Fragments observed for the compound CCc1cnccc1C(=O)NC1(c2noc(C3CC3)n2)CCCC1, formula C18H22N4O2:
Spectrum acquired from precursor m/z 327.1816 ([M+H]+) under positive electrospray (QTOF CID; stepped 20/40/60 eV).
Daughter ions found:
84.082	4	C5H10N+
93.058	3	C6H7N+
106.066	16	C7H8N+
134.061	29	C8H8NO+
151.087	8	C8H11N2O+
172.113	7
189.140	19	C12H17N2+
217.134	21	C13H17N2O+
327.183	100	C18H23N4O2+
CCS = 188.2
